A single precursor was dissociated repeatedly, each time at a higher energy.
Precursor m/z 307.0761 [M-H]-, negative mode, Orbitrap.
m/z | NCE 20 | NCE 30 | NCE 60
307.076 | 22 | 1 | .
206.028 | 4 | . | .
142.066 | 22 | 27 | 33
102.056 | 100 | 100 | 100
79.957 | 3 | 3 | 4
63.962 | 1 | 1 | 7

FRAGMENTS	142.066 C10H8N-, 102.056 C4H8NO2-
FORMULA	C14H16N2O4S
SMILES	CC(C(=O)O)N(C)S(=O)(=O)Cc1cccc2cccnc12
